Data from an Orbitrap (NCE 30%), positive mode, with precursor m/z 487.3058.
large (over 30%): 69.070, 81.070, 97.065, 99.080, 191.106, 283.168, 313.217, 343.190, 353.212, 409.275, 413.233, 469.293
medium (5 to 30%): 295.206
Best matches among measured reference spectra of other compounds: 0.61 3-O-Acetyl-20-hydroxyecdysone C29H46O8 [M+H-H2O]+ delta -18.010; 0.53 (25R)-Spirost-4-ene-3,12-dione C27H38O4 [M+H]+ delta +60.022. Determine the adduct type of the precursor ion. [M+H-2H2O]+. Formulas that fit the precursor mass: C27H46ClF3N2O2 (-0.6 ppm), C29H46O8 (+0.7 ppm), C30H45ClF2N2O (+1.5 ppm), C33H44ClFN2 (+3.7 ppm), C33H41F3N2 (-4.8 ppm); 70 CHNOPSFCl formulas within 5 ppm. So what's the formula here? C29H46O8. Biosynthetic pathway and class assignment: Terpenoids / Steroids. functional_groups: ester, ketone, alcohol, steroid-type tetracycle. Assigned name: 2-O-Acetyl-20-hydroxyecdysone. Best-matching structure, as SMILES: CC(=O)OC1CC2(C)C(CC1O)C(=O)C=C1C2CCC2(C)C(C(C)(O)C(O)CCC(C)(C)O)CCC12O.
